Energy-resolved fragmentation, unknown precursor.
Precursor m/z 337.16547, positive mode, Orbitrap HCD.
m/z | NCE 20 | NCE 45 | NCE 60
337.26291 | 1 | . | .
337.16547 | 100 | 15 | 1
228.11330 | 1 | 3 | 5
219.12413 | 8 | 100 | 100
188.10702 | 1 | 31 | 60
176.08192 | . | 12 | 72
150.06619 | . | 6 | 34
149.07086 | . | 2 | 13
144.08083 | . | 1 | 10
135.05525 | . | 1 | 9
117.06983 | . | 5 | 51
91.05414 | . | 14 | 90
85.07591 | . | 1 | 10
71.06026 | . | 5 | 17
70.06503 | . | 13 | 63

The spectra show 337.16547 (C19H21N4O2+) as the strongest signal at low energy, with 219.12413 (C11H15N4O+) taking its place at high energy.
Q: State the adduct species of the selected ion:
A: [M+H]+
Q: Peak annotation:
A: 219.12413 C11H15N4O+; 188.10702 C12H14NO+; 176.08192 C9H10N3O+; 150.06619 C7H8N3O+; 91.05414 C7H7+; 70.06503 C4H8N+
Q: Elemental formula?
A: C19H20N4O2
Q: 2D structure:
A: c12nc(C)ccc1oc(N1CCN(C(=O)Cc3ccccc3)CC1)n2
